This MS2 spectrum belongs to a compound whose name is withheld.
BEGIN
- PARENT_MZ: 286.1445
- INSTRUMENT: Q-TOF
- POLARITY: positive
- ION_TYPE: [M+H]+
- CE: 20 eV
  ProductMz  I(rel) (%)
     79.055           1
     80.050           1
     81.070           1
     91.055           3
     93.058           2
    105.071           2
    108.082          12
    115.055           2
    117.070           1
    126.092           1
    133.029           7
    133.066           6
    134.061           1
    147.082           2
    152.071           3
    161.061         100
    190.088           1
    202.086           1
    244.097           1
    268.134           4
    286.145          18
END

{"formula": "C17H19NO3", "rdbe": "9", "smiles": "C1(O)(C#C)CCN(C(=O)c2ccccc2OCC=C)CC1"}
